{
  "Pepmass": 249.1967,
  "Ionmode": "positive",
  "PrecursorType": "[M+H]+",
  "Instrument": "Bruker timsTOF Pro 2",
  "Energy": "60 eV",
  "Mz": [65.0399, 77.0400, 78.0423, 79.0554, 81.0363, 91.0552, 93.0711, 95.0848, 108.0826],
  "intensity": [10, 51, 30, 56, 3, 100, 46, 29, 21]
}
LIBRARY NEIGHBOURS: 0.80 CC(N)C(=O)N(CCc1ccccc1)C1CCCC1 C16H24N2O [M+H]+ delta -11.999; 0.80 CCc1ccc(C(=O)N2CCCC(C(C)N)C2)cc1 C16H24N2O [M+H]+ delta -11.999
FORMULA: C15H24N2O
PRECURSOR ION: C15H25N2O+
RDBE: 5
SMILES: NC1CC2CC(C(=O)NC3CCC=CCC3)CC12
